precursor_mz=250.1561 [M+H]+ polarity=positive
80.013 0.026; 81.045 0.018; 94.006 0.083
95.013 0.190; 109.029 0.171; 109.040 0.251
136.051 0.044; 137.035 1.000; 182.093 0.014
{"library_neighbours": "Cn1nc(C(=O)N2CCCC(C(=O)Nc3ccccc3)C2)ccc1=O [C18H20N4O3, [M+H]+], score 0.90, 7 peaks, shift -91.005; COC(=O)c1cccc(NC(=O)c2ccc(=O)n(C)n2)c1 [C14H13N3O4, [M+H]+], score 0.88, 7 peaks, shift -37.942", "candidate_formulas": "C10H20FN3O3 (-0.2 ppm), C11H24NO3P (-2.2 ppm), C13H19N3O2 (+4.4 ppm); 6 CHNOPSFCl formulas within 10 ppm", "formula": "C13H19N3O2", "fragments": "137.035 C6H5N2O2+; 136.051 C6H6N3O+; 109.040 C5H5N2O+", "smiles": "c1cc(=O)n(C)nc1C(=O)N(CC)C1CCCC1", "instrument": "Bruker timsTOF Pro 2", "collision_energy": "40 eV", "ccs": "158.8"}
